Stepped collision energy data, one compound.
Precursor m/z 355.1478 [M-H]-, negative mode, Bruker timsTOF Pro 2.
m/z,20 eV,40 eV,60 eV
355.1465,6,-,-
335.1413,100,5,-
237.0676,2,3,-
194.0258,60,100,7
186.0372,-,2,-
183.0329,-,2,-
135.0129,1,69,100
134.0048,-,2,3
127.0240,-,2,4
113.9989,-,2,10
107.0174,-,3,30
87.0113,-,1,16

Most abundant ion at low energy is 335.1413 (C17H20FN2O4-); at high energy it is 135.0129 (C7H2FNO-).
Question: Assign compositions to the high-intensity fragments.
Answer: 335.1413 C17H20FN2O4-, 194.0258 C9H5FNO3-, 135.0129 C7H2FNO-, 107.0174 C6H2FN-
Question: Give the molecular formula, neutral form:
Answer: C17H22F2N2O4
Question: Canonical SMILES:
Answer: COC(=O)c1cc(NC(=O)C(C)NC(=O)CC(C)(C)C)c(F)cc1F
